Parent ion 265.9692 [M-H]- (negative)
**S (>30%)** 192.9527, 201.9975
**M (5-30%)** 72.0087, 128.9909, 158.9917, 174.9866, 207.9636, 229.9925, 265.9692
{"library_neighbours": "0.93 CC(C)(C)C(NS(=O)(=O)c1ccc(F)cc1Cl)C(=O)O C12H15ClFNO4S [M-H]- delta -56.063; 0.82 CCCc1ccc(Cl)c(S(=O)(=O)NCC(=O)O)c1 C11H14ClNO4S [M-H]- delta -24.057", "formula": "C8H7ClFNO4S", "fragments": "229.9925 C8H5FNO4S-; 207.9636 C6H4ClFNO2S-; 201.9975 C7H5FNO3S-; 192.9527 C6H3ClFO2S-; 158.9917 C6H4FO2S-; 128.9909 C6H3ClF-; 72.0087 C2H2NO2-", "smiles": "O=C(O)CNS(=O)(=O)c1ccc(F)cc1Cl", "instrument": "Orbitrap ID-X", "collision_energy": "NCE 20%"}
